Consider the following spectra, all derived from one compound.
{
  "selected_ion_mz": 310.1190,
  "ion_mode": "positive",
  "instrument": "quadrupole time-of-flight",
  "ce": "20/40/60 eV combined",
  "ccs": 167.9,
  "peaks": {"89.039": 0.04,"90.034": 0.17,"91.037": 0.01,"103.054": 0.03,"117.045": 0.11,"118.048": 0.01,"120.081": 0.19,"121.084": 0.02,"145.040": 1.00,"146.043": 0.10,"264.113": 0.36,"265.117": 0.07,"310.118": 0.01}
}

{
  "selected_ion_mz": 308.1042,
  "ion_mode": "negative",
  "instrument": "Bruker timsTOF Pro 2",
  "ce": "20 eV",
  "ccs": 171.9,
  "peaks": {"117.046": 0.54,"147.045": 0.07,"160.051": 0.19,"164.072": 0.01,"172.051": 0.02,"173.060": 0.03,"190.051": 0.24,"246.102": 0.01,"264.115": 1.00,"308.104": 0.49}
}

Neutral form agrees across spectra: 309.1117 from 310.1190 as [M+H]+; 309.1115 from 308.1042 as [M-H]-.
Which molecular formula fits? C17H15N3O3
Formula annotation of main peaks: from the [M+H]+ precursor, 264.113 C16H14N3O+; 145.040 C8H5N2O+; 120.081 C8H10N+; 117.045 C7H5N2+; 89.039 C7H5+
Best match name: 2-[(1H-indazol-3-yl)formamido]-3-phenylpropanoic acid
Annotation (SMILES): O=C(NC(Cc1ccccc1)C(=O)O)c1n[nH]c2ccccc12
